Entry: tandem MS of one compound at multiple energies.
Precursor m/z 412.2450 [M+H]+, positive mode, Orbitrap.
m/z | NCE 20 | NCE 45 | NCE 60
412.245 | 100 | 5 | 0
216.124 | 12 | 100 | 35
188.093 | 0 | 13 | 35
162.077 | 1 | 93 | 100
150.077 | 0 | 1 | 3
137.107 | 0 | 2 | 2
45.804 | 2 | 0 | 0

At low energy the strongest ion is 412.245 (C21H30N7O2+), but at high energy 162.077 (C7H8N5+) outgrows it.
1. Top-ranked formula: C21H29N7O2
2. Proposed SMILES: c1nc(N2CCC(OCC#CCN3CCN(C(C)=O)CC3)CC2)c2ncn(C)c2n1
